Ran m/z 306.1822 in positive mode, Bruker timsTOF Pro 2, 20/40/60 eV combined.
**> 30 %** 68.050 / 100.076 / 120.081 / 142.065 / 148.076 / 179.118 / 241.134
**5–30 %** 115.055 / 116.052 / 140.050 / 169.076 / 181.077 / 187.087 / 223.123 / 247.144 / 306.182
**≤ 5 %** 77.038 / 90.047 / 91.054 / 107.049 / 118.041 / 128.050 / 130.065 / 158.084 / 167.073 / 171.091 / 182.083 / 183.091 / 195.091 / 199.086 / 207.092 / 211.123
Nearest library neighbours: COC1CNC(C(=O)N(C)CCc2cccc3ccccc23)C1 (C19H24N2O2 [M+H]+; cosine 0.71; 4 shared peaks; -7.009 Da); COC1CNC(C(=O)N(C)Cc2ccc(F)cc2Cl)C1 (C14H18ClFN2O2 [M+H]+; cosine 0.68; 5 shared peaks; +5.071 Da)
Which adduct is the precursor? [M+H]+
Molecular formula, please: C16H23N3O3
Fragmentation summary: 142.065 C10H8N+, 100.076 C5H10NO+, 68.050 C4H6N+
Translate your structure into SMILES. CNC(=O)c1ccc(CN(C)C(=O)C2CC(OC)CN2)cc1
